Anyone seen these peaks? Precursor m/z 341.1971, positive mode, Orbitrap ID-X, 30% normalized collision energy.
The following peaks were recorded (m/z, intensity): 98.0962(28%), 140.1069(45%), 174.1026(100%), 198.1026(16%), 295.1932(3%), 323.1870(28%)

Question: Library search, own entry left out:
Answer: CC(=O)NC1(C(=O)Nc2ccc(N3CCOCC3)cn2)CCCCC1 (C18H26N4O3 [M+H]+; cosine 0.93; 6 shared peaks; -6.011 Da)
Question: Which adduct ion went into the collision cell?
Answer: [M+H]+
Question: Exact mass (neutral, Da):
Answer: 340.1899
Question: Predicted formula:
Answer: C19H24N4O2
Question: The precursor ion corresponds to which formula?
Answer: C19H25N4O2+
Question: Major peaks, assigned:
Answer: 323.1870 C19H23N4O+, 174.1026 C10H12N3+, 140.1069 C8H14NO+
Question: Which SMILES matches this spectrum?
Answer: CC(=O)NC1(C(=O)Nc2cc(C)n(-c3ccccc3)n2)CCCCC1
